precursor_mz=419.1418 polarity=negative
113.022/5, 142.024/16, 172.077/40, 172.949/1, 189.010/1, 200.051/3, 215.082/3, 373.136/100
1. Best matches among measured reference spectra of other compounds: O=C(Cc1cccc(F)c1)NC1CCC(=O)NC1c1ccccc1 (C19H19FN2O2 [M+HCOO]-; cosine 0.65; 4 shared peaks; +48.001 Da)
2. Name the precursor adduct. [M+HCOO]-
3. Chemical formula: C20H20F2N2O3
4. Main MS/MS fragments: 373.136 C20H19F2N2O3-; 172.077 C11H10NO-; 142.024 C7H4F2O-
5. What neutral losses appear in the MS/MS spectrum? CH2O2 (formic acid from the adduct) to 373.136
6. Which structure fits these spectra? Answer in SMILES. COC(C(=O)NC(C)c1ccc2c(c1)CCC(=O)N2)c1cc(F)cc(F)c1
7. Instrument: Bruker timsTOF Pro 2
8. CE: 20/40/60 eV combined
9. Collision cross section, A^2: 209.9
